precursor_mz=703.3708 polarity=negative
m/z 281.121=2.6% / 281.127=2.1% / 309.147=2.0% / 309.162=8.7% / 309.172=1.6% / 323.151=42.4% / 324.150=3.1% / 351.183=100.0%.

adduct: [2M-H]-
formula: C20H24N4O2
fragments: 351.183 C20H23N4O2-, 323.151 C18H19N4O2-
smiles: c1cccc(C)c1C1(C(=O)N2CCC(c3cc(O)nc(N)n3)C2)CCC1
instrument: Bruker timsTOF Pro 2
collision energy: 60 eV
ccs: 281.2
